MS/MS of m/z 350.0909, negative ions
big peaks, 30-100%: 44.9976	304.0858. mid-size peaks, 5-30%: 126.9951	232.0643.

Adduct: [M+HCOO]-
Formula: C15H16ClN3O2
Precursor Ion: C16H17ClN3O4-
Fragments: 304.0858 C15H15ClN3O2-, 232.0643 C12H11ClN3-, 126.9951 C6H4ClO-
Name: 2-(3-chlorophenoxy)-N-[(6-methylpyrimidin-4-yl)methyl]propanamide
Smiles: Cc1cc(CNC(=O)C(C)Oc2cccc(Cl)c2)ncn1
Instrument: Orbitrap ID-X
Collision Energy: NCE 15
